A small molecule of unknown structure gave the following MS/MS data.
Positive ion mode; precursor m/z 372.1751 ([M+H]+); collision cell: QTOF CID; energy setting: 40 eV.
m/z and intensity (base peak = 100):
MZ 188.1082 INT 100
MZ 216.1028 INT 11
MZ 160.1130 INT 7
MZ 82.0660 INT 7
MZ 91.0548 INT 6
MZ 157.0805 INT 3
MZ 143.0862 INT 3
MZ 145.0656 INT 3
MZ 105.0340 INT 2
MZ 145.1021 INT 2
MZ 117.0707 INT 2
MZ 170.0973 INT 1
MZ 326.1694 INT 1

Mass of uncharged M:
371.1667
Formula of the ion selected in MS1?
C20H26N3O2S+
Neutral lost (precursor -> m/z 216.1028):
C7H12N2S
Predicted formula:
C20H25N3O2S
Rings/DBs:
10
Predicted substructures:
amide, lactam, benzene ring, thiazole
2D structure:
CC(C)(C)c1cnc(NC(=O)C(c2ccccc2)N2CCCCC2=O)s1
